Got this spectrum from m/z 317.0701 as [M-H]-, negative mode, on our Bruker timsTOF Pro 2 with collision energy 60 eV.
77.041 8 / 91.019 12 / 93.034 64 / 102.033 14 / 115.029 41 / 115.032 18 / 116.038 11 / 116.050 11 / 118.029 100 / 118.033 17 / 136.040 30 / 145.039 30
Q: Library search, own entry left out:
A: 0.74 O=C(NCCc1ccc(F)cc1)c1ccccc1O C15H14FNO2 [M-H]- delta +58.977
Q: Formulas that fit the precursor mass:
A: C16H15ClN2O3 (+0.8 ppm), C13H22Cl2F2S (-4.3 ppm), C10H10N10OS (+4.4 ppm), C15H20Cl2O3 (-4.9 ppm), C14H11F5N2O (-5.6 ppm); 76 CHNOPSFCl formulas within 10 ppm
Q: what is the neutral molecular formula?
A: C16H15ClN2O3
Q: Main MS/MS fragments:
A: 145.039 C8H5N2O-, 136.040 C7H6NO2-, 118.029 C7H4NO-, 116.050 C8H6N-, 102.033 C7H4N-, 93.034 C6H5O-, 91.019 C6H3O-, 77.041 C6H5-
Q: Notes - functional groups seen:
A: amide, benzene ring, aryl chloride
Q: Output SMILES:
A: NC(=O)c1ccccc1OCC(=O)NCc1cccc(Cl)c1
